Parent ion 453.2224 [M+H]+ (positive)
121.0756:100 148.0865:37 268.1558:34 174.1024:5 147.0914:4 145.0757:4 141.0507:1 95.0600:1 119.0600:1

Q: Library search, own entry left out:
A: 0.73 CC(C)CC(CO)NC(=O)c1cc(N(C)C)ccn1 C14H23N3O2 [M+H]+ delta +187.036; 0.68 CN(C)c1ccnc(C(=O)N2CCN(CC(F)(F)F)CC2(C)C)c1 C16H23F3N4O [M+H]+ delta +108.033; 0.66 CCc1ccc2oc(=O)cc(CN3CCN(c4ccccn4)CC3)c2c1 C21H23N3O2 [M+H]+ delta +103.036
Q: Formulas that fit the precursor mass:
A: C17H33ClN6O6 (+0.3 ppm), C24H26F2N6O (+3.3 ppm), C20H31F3N2O6 (+3.8 ppm), C14H30FN10O4P (-4.8 ppm); 82 CHNOPSFCl formulas within 5 ppm
Q: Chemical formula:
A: C24H26F2N6O
Q: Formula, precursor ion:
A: C24H27F2N6O+
Q: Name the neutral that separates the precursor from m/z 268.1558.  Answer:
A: C9H9F2NO
Q: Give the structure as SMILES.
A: CC(NC(=O)CCc1ccc(F)c(F)c1)c1cncc(N2CCN(c3ccccn3)CC2)n1
Q: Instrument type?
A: Orbitrap ID-X
Q: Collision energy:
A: NCE 45%
